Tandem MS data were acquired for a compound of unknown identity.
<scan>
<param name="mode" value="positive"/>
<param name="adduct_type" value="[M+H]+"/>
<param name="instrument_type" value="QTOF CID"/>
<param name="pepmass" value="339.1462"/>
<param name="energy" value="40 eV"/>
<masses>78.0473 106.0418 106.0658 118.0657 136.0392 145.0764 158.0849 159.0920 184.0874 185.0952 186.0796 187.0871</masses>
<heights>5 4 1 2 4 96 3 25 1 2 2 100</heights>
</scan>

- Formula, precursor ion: C18H19N4O3+
- From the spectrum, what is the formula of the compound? C18H18N4O3
- Double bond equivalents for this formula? 12
- Report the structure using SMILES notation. Cc1cccc2[nH]c(CCC(=O)NCc3ccc([N+](=O)[O-])cc3)nc12
